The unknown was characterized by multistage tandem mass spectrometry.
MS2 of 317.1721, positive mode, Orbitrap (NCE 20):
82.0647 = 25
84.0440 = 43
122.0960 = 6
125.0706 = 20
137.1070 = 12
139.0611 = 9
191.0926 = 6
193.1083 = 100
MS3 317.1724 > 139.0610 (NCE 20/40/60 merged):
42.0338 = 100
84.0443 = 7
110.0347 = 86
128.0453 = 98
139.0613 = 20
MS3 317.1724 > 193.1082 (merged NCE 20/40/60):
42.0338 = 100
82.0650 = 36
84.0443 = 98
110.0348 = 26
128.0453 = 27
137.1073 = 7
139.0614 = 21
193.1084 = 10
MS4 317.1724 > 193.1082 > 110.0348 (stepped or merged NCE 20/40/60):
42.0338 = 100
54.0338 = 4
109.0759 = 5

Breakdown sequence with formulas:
C15H21N6O2+ -(C10H14N2O)-> C5H7N4O+
C15H21N6O2+ -(C6H8N2O)-> C9H13N4O+ -(C5H9N)-> C4H4N3O+
1. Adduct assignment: [M+H]+
2. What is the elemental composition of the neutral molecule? C15H20N6O2
3. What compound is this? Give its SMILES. CCc1cnc(OC2CCN(C(=O)c3cn(C)nn3)CC2)nc1
